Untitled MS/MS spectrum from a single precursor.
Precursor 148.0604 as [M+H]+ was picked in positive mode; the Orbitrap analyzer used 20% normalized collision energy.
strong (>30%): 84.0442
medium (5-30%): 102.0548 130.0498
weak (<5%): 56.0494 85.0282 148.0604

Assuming [M+H]+, what neutral mass results? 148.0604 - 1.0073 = 147.0531 Da.
The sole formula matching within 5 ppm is C5H9NO4, at -0.2 ppm with RDBE 2.
Here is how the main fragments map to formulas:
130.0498 C5H8NO3+, loss of water (H2O)
102.0548 C4H8NO2+, loss of formic acid (or H2O + CO) (CH2O2)
84.0442 C4H6NO+, loss of CH4O3
Identified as NC(CCC(=O)O)C(=O)O (molecular formula C5H9NO4).
What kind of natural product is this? Amino acids and Peptides / Small peptides
